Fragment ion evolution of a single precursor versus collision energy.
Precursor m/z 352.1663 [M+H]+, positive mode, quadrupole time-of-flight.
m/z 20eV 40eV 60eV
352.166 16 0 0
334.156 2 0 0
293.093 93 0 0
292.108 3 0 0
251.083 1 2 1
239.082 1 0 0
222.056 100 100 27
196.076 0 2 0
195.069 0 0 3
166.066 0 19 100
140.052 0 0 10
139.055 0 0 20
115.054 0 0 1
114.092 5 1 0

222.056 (C14H8NO2+) rules the low-energy spectrum, and 166.066 (C12H8N+) rules the high-energy one.
1. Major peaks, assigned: 293.093 C17H13N2O3+; 222.056 C14H8NO2+; 166.066 C12H8N+
2. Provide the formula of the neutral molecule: C20H21N3O3
3. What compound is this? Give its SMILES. CC(C)NC(=O)CCNC(=O)c1ccc2nc(-c3ccccc3)oc2c1
